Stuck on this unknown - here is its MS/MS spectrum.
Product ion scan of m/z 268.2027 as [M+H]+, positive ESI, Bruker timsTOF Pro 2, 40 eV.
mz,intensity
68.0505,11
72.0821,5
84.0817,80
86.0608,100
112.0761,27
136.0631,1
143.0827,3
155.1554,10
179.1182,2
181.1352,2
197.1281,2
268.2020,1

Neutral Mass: 267.1947
Precursor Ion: C14H26N3O2+
Fragments: 155.1554 C9H19N2+, 112.0761 C6H10NO+, 86.0608 C4H8NO+, 84.0817 C5H10N+, 68.0505 C4H6N+
Diagnostic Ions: 84.0817 = tetrahydropyridinium (piperidine type)
Formula: C14H25N3O2
Rdbe: 4
Groups: amide; alcohol; secondary amine; tertiary amine; piperidine; pyrrolidine
Smiles: O=C(C1CC(O)CN1)N1CCCC(N2CCCC2)C1
